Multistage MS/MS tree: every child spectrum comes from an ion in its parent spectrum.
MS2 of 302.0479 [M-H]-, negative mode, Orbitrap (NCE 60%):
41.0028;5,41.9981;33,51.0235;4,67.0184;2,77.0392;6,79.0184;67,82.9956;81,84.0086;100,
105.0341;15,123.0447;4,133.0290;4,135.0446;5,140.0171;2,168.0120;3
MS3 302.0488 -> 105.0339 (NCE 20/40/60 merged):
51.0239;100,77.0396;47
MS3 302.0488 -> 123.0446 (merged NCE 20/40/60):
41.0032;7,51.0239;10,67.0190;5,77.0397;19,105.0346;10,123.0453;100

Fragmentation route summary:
C15H12NO4S- -(C8H7NO3S)-> C7H5O-
Formula: C15H13NO4S. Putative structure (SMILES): O=C(NCC(O)c1ccc(-c2ccco2)o1)c1cccs1.
